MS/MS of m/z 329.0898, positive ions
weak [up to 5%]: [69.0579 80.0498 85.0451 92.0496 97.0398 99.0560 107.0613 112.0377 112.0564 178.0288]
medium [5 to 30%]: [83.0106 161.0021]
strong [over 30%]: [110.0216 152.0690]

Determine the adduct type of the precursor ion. [M+H]+
Elemental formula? C10H15F3N4O3S
The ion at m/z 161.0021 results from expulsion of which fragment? C6H11F3N2
Proper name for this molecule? 3-amino-5-methyl-N-{3-[(2,2,2-trifluoroethyl)amino]cyclobutyl}-1,2-oxazole-4-sulfonamide
Canonical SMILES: Cc1onc(N)c1S(=O)(=O)NC1CC(NCC(F)(F)F)C1
MS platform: Bruker timsTOF Pro 2
CE: 40 eV
Collision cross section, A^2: 165.3
